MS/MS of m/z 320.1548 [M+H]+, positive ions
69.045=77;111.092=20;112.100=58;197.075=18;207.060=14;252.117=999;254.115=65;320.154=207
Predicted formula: C15H21N5OS
What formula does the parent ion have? C15H22N5OS+
Output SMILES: CCc1ncc(C(=O)N2CCN(CC)C(c3ncc[nH]3)C2)s1
Instrument: Bruker timsTOF Pro 2
Collision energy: 20 eV
CCS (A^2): 175.1
